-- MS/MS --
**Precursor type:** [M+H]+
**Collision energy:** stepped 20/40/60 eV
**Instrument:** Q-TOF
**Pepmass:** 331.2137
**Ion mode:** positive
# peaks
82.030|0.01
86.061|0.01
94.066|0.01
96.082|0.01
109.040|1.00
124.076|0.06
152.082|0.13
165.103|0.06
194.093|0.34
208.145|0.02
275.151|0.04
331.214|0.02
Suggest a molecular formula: C18H26N4O2
SMILES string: Cc1c(C(=O)N2CCOCC2c2cccn2C)cnn1C(C)(C)C
Identity: 4-(1-tert-butyl-5-methyl-1H-pyrazole-4-carbonyl)-3-(1-methyl-1H-pyrrol-2-yl)morpholine
